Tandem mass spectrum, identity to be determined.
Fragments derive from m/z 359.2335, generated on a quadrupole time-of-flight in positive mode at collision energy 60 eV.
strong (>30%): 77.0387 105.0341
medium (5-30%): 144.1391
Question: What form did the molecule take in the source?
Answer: [M+H]+
Question: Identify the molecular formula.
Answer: C21H30N2O3
Question: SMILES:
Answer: O=C(c1ccccc1)N1CCC(C(=O)N2CCC(CCCO)CC2)CC1
